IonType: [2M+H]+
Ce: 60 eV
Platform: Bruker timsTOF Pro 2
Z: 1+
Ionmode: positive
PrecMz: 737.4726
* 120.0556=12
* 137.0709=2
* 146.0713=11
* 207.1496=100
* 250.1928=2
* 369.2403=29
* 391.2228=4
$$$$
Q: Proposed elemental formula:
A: C20H28N6O
Q: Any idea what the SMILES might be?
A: CC(C)CCn1ncc(C(=O)NC(C)c2nnc3ccccn23)c1C(C)C
